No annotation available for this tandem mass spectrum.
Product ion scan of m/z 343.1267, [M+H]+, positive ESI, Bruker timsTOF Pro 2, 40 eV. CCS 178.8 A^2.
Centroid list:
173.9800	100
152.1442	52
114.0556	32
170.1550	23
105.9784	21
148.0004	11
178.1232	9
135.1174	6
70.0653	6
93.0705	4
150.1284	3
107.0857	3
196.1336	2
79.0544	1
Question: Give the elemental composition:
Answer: C14H22N4O2S2
Question: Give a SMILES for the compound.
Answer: CSc1nsc(NC(=O)N2CCCC2C2CCCCC2O)n1
